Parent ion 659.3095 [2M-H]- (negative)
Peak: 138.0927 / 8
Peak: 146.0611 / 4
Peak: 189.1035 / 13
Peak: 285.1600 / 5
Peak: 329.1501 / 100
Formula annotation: C18H22N2O4
Please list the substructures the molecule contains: carboxylic acid; amide; benzene ring; piperazine
Write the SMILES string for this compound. O=C(O)c1cccc(C(=O)N2CCN(C(=O)C3CCCC3)CC2)c1
Instrument: Bruker timsTOF Pro 2
CE: 20/40/60 eV combined
Collision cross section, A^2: 266.0
